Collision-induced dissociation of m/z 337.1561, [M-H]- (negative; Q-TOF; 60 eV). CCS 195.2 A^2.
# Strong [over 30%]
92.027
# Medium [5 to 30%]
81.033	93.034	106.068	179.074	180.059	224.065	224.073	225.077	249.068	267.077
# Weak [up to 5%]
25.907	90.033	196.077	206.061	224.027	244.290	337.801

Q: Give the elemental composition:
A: C20H22N2O3
Q: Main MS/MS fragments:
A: 249.068 C15H9N2O2-; 224.073 C14H10NO2-; 179.074 C13H9N-; 93.034 C6H5O-; 92.027 C6H4O-
Q: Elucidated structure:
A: Cc1c(NC(=O)c2cccc(OC3CCCC3)c2)cccc1C(N)=O
Q: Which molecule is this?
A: 3-[3-(cyclopentyloxy)benzamido]-2-methylbenzamide
